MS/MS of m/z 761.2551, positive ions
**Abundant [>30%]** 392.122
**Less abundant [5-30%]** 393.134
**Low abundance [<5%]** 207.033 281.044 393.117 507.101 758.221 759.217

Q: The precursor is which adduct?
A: [2M+Na]+
Q: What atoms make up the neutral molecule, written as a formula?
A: C19H19N3O5
Q: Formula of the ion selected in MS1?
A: C38H38N6NaO10+
Q: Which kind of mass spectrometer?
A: Bruker timsTOF Pro 2
Q: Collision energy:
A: 20 eV
Q: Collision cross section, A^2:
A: 248.4
